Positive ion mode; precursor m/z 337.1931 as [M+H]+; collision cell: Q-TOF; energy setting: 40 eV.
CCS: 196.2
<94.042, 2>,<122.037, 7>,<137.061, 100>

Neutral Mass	336.1849
Formula	C18H25FN2O3
Precursor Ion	C18H26FN2O3+
Smiles	O(c1ccc(CNC(=O)C2(F)CCNC2)cc1OC)C1CCCC1
